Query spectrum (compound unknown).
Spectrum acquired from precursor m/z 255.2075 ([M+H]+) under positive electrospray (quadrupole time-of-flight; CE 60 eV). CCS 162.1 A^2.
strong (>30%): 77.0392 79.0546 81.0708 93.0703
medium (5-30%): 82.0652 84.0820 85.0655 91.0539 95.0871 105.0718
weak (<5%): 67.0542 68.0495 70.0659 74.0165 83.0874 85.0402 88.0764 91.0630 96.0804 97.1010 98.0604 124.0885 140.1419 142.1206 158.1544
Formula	C14H26N2O2
Smiles	C(C)(C)(C)C1OCCC1CNC(=O)NCC1CC1
